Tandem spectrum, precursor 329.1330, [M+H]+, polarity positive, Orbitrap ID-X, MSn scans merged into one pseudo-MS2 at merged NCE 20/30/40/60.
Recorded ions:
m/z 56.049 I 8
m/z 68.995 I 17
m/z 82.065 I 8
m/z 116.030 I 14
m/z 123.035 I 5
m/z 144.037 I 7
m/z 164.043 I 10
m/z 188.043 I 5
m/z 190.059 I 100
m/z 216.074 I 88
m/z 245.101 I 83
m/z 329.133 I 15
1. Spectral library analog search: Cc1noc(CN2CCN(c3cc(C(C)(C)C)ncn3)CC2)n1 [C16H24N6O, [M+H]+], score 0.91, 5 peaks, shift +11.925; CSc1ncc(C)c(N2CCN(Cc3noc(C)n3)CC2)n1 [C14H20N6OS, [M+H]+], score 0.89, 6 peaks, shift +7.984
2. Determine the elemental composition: C13H15F3N6O
3. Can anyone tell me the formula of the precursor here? C13H16F3N6O+
4. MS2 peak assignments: 245.101 C10H12F3N4+; 216.074 C9H9F3N3+; 190.059 C7H7F3N3+; 164.043 C5H5F3N3+; 68.995 CF3+
5. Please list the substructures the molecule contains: tertiary amine, piperazine, trifluoromethyl
6. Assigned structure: Cc1nnc(CN2CCN(c3ccc(C(F)(F)F)nn3)CC2)o1
